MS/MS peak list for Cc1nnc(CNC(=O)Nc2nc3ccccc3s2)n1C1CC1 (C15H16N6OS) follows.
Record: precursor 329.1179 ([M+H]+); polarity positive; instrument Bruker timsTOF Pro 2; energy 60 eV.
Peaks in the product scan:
68.0494 (199), 96.0559 (428), 106.0291 (101), 109.0109 (230), 124.0216 (183), 124.0873 (138), 136.0873 (999), 149.0167 (127), 150.0014 (572), 151.0331 (630), 177.0123 (500), 179.0930 (193)
CCS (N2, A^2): 178.9
